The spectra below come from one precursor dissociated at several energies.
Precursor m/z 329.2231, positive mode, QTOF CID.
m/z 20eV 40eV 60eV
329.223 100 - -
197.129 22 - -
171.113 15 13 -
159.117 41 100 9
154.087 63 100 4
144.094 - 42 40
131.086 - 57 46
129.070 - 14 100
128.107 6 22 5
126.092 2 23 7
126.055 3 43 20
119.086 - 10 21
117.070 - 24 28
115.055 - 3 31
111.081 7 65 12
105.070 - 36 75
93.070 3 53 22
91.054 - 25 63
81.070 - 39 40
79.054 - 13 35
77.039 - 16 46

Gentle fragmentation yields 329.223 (C20H29N2O2+) as the main ion, while stronger fragmentation makes 129.070 (C10H9+) the main ion.
Adduct	[M+H]+
Fragments	197.129 C10H17N2O2+; 171.113 C8H15N2O2+; 159.117 C12H15+; 154.087 C8H12NO2+; 144.094 C11H12+; 131.086 C10H11+; 129.070 C10H9+; 128.107 C7H14NO+
Formula	C20H28N2O2
Smiles	Cc1cccc(C2CC2C(C)NC(=O)N2CCC3(CCOC3)C2)c1
